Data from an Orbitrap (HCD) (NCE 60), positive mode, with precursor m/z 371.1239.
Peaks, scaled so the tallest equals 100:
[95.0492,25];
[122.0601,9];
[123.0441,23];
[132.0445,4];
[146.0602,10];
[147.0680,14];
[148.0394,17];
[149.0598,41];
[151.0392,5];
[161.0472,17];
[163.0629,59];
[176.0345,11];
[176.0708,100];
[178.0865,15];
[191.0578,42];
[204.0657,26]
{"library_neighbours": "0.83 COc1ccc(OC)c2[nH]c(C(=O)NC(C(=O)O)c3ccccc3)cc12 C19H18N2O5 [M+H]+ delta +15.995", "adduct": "[M+H]+", "formula": "C19H18N2O6", "class": "Carboxylic acids and derivatives", "smiles": "COc1ccc(OC)c2[nH]c(C(=O)NC(C(=O)O)c3ccc(O)cc3)cc12"}
